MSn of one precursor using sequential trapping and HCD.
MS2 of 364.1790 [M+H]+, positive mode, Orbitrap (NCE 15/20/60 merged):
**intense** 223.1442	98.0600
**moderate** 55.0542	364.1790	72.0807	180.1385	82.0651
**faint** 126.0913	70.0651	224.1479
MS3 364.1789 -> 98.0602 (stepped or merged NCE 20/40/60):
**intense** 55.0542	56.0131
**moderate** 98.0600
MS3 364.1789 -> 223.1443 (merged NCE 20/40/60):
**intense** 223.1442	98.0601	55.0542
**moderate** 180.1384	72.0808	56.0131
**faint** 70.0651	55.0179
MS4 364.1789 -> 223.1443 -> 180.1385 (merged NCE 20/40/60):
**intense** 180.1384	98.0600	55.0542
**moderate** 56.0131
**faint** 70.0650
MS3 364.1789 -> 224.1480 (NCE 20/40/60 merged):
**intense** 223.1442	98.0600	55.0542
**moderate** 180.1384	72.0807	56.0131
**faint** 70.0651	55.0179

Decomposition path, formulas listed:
C19H27ClN3O2+ -(C14H19ClN2O)-> C5H8NO+
C19H27ClN3O2+ -(C7H8ClN)-> C12H19N2O2+ -(CHNO)-> C11H18NO+
- Which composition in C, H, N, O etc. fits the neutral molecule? C19H26ClN3O2
- Which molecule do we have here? N-(5-CHLORO-2-METHYLPHENYL)-4-[2-OXO-2-(PYRROLIDIN-1-YL)ETHYL]PIPERIDINE-1-CARBOXAMIDE
- What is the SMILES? C1CN(C(=O)Nc2cc(Cl)ccc2C)CCC1CC(=O)N1CCCC1
